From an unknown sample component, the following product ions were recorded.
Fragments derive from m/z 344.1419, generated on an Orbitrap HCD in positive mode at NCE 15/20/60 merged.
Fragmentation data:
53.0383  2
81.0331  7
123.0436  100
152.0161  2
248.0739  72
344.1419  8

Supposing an [M+H]+ ion, M works out to 344.1419 - 1.0073 = 343.1346 Da.
How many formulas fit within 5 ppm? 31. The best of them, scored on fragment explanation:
C10H17N9O5 -1.9 ppm, 99%
C18H21N3O2S -2.4 ppm, 100%
C19H22NO3P +2.6 ppm, 99%
C9H23FN7O2PS -2.7 ppm, 99%
C9H20F2N7O3P +3.8 ppm, 99%
Coverage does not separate C18H21N3O2S from C10H17N9O5; the formula is C18H21N3O2S (-2.4 ppm, RDBE 10).
Candidate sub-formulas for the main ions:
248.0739 C13H14NO2S+, loss of C5H8N2
123.0436 C7H7O2+, loss of C11H15N3S
81.0331 C5H5O+, loss of C13H17N3OS
Substructure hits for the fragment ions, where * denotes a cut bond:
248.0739 *C(CNC(=O)c1cc(C)oc1C)c1cccs1
123.0436 *C(=O)c1cc(C)oc1C
Confirmed: Cc1cc(C)n(C(CNC(=O)c2cc(C)oc2C)c2cccs2)n1 (C18H21N3O2S).
